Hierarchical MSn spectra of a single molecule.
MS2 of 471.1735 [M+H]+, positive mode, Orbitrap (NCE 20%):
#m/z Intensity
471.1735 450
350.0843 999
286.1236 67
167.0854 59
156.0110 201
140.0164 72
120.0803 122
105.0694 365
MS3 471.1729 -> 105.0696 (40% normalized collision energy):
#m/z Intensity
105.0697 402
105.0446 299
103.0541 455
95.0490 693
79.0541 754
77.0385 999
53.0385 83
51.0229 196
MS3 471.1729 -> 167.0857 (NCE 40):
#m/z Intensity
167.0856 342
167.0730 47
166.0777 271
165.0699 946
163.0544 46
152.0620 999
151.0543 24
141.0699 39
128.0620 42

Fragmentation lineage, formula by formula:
C28H27N2O3S+ -(C20H18N2O3S)-> C8H9+
C28H27N2O3S+ -(C15H16N2O3S)-> C13H11+
Question: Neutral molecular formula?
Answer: C28H26N2O3S
Question: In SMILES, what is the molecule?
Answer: c1cccc(C(C(=O)Nc2ccc(S(=O)(=O)NCCc3ccccc3)cc2)c2ccccc2)c1
